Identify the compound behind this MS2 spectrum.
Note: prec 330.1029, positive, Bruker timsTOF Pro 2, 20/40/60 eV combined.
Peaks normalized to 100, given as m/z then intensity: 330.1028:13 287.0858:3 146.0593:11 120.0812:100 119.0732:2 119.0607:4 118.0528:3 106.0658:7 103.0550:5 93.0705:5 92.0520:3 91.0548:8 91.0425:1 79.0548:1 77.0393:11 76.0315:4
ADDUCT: [M+H]+
NEUTRAL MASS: 329.0946
PRECURSOR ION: C15H16N5O2S+
FRAGMENTS: 120.0812 C8H10N+, 106.0658 C7H8N+, 103.0550 C8H7+, 91.0548 C7H7+, 77.0393 C6H5+
DIAGNOSTIC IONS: 77.0393 = phenyl
FORMULA: C15H15N5O2S
RDBE: 11
GROUPS: aniline nitrogen; sulfonamide; benzene ring
SMILES: Cc1cccc(C)c1NS(=O)(=O)c1cccc(-n2cnnn2)c1
